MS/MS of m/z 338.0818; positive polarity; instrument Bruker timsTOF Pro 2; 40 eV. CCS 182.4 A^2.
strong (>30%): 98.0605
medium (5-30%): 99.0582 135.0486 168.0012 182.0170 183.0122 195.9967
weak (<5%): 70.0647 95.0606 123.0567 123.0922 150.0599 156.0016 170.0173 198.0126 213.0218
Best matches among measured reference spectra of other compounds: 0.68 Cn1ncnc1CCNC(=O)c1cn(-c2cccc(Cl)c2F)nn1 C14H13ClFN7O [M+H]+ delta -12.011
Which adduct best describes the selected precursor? [M+H]+
Determine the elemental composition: C14H13ClFN5O2
Identify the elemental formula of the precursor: C14H14ClFN5O2+
Label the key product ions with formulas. 98.0605 C5H8NO+
Structure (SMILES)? CN1CC(NC(=O)c2cn(-c3cccc(Cl)c3F)nn2)CC1=O
